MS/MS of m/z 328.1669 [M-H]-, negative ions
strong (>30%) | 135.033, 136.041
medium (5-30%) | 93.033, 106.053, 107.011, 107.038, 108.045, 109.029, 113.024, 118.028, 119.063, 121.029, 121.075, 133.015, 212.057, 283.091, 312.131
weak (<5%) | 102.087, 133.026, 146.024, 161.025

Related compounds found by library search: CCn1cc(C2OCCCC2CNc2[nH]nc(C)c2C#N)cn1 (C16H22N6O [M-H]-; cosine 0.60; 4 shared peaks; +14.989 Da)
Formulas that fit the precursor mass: C18H23N3O3 (+0.7 ppm), C15H30ClF2NS (-4.2 ppm), C11H20FN9O2 (+5.4 ppm), C12H28ClN3O5 (+7.4 ppm), C10H24FN5O6 (+9.5 ppm); 35 CHNOPSFCl formulas within 10 ppm
Provide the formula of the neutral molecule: C18H23N3O3
Product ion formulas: 312.131 C17H18N3O3-; 283.091 C15H13N3O3-; 121.075 C7H9N2-; 121.029 C7H5O2-; 118.028 C7H4NO-; 107.038 C6H5NO-; 93.033 C6H5O-
If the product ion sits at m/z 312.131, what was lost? CH4
Identified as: N-[(3-ethoxy-4-methoxyphenyl)methyl]-5H,6H,7H,8H-imidazo[1,2-a]pyridine-7-carboxamide
Proposed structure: CCOc1cc(CNC(=O)C2CCn3ccnc3C2)ccc1OC
MS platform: Bruker timsTOF Pro 2
CE: 60 eV
Collision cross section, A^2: 183.4
